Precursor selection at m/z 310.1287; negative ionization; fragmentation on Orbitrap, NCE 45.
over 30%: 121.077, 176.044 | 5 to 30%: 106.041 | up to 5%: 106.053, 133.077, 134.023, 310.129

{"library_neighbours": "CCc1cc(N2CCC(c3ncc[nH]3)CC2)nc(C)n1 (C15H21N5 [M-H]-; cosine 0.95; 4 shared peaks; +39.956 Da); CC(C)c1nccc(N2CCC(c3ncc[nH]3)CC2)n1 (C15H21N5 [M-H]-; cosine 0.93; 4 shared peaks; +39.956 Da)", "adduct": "[M-H]-", "formula": "C14H16F3N5", "fragments": "176.044 C6H5F3N3-; 121.077 C7H9N2-; 106.041 C5H4N3-", "smiles": "Cc1cc(C(F)(F)F)nc(N2CCC(c3ncc[nH]3)CC2)n1"}
